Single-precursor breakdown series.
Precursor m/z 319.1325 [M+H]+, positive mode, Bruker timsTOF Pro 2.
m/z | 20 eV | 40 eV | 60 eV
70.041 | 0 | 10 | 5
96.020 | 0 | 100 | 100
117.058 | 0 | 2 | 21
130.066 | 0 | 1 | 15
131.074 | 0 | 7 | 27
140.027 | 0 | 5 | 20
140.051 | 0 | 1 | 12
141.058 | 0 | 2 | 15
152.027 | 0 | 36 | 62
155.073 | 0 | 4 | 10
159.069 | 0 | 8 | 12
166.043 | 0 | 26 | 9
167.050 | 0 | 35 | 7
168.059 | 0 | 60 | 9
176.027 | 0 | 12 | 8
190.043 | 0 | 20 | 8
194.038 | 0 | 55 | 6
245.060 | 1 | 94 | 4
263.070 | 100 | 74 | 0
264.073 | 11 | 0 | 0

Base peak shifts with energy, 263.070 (C12H12ClN4O+) first, then 96.020 (C3H2N3O+) at the top of the ramp.
Fragments: 263.070 C12H12ClN4O+, 245.060 C12H10ClN4+, 194.038 C10H9ClNO+, 176.027 C10H7ClN+, 168.059 C9H11ClN+, 166.043 C9H9ClN+, 152.027 C8H7ClN+, 141.058 C10H7N+
Formula: C16H19ClN4O
Smiles: CC1Cc2cc(Cl)ccc2N1C(=O)c1ncn(C(C)(C)C)n1
Name: 1-(1-tert-butyl-1H-1,2,4-triazole-3-carbonyl)-5-chloro-2-methyl-2,3-dihydro-1H-indole
